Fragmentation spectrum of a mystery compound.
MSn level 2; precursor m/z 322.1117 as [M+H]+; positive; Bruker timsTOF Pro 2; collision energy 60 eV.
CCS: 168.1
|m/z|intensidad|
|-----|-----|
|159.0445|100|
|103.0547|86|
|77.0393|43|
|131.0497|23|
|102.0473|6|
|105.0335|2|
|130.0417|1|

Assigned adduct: [M+H]+. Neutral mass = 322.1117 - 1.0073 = 321.1044 Da.
Formula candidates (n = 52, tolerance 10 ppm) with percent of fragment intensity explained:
C14H13F2N5O2 +2.2 ppm, 100%
C16H19NO4S +2.9 ppm, 100%
C9H14ClF2N9 +4.8 ppm, 100%
Fragment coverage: C16H19NO4S equals C14H13F2N5O2. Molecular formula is C16H19NO4S (+2.9 ppm, RDBE 8).
Top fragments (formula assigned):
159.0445 C10H7O2+, loss of C6H13NO2S
131.0497 C9H7O+, loss of C7H13NO3S
103.0547 C8H7+, loss of C8H13NO4S
102.0473 C8H6+, loss of C8H14NO4S
77.0393 C6H5+, loss of C10H15NO4S; phenyl
Parts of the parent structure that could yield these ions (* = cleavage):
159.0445 *C(=O)c1c(C)oc2ccccc12
131.0497 *c1c(C)oc2ccccc12
Identified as Cc1oc2ccccc2c1C(=O)N(CCS(C)(=O)=O)C1CC1 (molecular formula C16H19NO4S).
